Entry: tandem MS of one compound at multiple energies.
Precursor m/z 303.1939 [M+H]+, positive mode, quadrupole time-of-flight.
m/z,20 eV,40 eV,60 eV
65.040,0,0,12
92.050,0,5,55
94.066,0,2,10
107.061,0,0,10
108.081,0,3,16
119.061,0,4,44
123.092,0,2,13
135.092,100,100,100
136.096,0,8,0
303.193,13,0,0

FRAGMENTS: 135.092 C8H11N2+; 123.092 C7H11N2+; 119.061 C7H7N2+; 92.050 C6H6N+; 65.040 C5H5+
FORMULA: C15H22N6O
SMILES: CN(C)c1ccncc1CNCC1CCC(c2ncn[nH]2)O1
